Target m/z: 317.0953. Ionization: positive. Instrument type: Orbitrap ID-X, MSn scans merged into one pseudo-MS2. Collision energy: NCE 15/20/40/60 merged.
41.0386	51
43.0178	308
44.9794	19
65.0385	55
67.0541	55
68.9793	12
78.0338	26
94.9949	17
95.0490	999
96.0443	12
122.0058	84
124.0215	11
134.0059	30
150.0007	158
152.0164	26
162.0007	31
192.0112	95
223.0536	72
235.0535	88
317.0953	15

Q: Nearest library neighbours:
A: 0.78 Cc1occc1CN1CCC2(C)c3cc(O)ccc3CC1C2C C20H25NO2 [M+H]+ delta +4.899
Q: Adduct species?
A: [M+H]+
Q: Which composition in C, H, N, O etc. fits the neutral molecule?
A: C16H16N2O3S
Q: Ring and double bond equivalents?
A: 10
Q: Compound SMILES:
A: Cc1ccc(CN(C)C(=O)c2c(-c3cccs3)noc2C)o1
